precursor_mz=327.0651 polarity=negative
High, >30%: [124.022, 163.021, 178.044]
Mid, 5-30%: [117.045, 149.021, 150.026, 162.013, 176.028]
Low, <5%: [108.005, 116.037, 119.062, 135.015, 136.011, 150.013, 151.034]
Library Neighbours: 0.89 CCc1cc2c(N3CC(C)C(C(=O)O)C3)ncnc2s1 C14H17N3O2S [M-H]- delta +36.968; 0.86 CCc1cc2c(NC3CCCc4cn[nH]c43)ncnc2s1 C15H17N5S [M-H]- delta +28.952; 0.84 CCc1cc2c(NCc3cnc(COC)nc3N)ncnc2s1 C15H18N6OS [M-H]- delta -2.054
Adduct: [M-H]-
Formula: C12H11F3N6S
Precursor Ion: C12H10F3N6S-
Fragments: 178.044 C8H8N3S-; 176.028 C8H6N3S-; 162.013 C7H4N3S-; 151.034 C7H7N2S-; 136.011 C3HF3N3-
Smiles: Cc1sc2ncnc(NCc3nc(C(F)(F)F)n[nH]3)c2c1C
Instrument: Bruker timsTOF Pro 2
Collision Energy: 60 eV
Ccs: 245.7
